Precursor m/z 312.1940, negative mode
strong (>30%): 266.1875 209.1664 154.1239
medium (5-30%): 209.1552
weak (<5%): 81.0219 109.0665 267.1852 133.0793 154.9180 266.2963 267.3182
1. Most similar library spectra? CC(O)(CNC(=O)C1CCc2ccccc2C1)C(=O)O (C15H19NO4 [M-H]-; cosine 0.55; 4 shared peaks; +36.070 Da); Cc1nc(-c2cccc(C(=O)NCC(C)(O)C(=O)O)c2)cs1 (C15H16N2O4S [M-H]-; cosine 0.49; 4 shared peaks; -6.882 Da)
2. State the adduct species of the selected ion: [M+HCOO]-
3. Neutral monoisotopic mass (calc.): 267.1947
4. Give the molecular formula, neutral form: C14H25N3O2
5. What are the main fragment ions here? 266.1875 C14H24N3O2-; 209.1664 C12H21N2O-; 154.1239 C9H16NO-; 109.0665 C7H9O-; 81.0219 C4H3NO-
6. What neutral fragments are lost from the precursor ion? CH2O2 (formic acid from the adduct) to 266.1875
7. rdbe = 4
8. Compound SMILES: CNC(=O)NC1CN(C(=O)C2(CC(C)C)CCC2)C1
9. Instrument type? Bruker timsTOF Pro 2
10. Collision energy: stepped 20/40/60 eV
11. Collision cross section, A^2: 190.7
